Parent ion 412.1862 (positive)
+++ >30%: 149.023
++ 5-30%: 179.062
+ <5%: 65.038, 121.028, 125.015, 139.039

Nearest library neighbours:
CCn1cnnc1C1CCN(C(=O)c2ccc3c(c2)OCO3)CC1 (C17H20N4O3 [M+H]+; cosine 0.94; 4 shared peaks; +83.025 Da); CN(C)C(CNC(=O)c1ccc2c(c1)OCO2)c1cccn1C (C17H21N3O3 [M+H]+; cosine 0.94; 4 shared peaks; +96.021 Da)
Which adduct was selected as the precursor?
[M+H]+
Top-ranked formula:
C22H25N3O5
Major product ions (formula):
149.023 C8H5O3+; 65.038 C5H5+
SMILES:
Cc1oc(C2CCN(C(=O)c3ccc4c(c3)OCO4)CC2)nc1C(=O)N1CCCC1
Give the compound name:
1-(2H-1,3-BENZODIOXOLE-5-CARBONYL)-4-[5-METHYL-4-(PYRROLIDINE-1-CARBONYL)-1,3-OXAZOL-2-YL]PIPERIDINE
MS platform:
Orbitrap ID-X
CE:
NCE 60%
